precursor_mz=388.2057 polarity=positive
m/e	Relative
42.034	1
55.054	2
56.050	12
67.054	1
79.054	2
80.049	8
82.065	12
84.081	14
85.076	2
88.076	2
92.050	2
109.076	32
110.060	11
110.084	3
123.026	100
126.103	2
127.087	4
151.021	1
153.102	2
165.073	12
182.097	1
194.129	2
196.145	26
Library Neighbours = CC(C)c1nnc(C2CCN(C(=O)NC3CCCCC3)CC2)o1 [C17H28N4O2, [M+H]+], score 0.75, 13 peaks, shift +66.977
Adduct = [M+H]+
Candidate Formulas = C21H29N3O2S (+1.0 ppm), C20H34ClNO2S (-3.8 ppm), C12H29N5O9 (+4.9 ppm); 37 CHNOPSFCl formulas within 5 ppm
Formula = C21H29N3O2S
Fragments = 196.145 C10H18N3O+; 165.073 C10H13S+; 123.026 C7H7S+; 110.060 C6H8NO+; 109.076 C6H9N2+; 84.081 C5H10N+; 82.065 C5H8N+; 56.050 C3H6N+
Smiles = CC(C)Sc1ccc(CC(=O)N2CCC(c3nnc(C(C)C)o3)CC2)cc1
Instrument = Orbitrap ID-X
Collision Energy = NCE 60
